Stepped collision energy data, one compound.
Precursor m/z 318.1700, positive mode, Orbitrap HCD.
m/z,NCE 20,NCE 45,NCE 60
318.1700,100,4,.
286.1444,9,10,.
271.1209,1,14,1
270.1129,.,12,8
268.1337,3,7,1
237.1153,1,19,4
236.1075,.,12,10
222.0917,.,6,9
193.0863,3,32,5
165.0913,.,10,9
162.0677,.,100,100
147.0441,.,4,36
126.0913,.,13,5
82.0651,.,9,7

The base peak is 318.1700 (C18H24NO4+) when the collision energy is low and 162.0677 (C10H10O2+) when it is high.
Q: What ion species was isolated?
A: [M+H]+
Q: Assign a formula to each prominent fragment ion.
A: 271.1209 C16H17NO3+; 270.1129 C16H16NO3+; 237.1153 C16H15NO+; 236.1075 C16H14NO+; 193.0863 C11H13O3+; 162.0677 C10H10O2+; 147.0441 C9H7O2+; 126.0913 C7H12NO+
Q: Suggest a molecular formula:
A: C18H23NO4
Q: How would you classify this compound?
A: Quinolines and derivatives / Benzoquinolines
Q: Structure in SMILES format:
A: COc1cc2c(cc1OC)C1C(O)C(OC)C=C3CCN(C2)C31
Q: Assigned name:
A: Galanthine
